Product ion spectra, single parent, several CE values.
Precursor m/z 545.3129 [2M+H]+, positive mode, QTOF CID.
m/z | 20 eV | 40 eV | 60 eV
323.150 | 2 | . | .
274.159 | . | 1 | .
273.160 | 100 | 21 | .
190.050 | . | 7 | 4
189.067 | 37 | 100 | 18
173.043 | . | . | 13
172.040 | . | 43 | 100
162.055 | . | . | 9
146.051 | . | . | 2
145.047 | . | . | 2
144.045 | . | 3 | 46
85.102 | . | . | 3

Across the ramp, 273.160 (C16H21N2O2+) is the base peak at the low end and 172.040 (C10H6NO2+) at the high end.
Annotate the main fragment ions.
273.160 C16H21N2O2+, 189.067 C10H9N2O2+, 172.040 C10H6NO2+, 144.045 C9H6NO+
Formula:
C16H20N2O2
Inferred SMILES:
C(C)(CC)(CC)NC(=O)c1cc2ccccc2c(=O)[nH]1
